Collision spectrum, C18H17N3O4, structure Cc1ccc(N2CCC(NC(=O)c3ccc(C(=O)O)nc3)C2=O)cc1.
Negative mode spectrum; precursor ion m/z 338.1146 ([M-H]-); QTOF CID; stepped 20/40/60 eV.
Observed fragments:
338.114 15 C18H16N3O4-
294.124 100 C17H16N3O2-
251.120 2 C16H15N2O-
187.088 22 C11H11N2O-
175.051 3 C9H7N2O2-
147.057 3 C8H7N2O-
106.066 37 C7H8N-
78.035 4 C5H4N-
Collision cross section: 197.0
